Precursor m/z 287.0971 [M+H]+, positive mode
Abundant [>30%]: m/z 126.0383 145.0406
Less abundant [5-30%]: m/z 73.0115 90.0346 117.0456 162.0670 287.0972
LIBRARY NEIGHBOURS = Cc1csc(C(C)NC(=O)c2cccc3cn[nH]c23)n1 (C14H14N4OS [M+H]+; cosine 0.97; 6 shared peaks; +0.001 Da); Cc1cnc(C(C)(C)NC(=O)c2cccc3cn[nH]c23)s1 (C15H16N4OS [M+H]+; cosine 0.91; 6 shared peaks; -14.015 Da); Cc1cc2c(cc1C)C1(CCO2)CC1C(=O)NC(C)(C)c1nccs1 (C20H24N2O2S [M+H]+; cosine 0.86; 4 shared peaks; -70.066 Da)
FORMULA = C14H14N4OS
SMILES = Cc1cnc(C(C)NC(=O)c2cccc3cn[nH]c23)s1
INSTRUMENT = Bruker timsTOF Pro 2
COLLISION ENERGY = stepped 20/40/60 eV
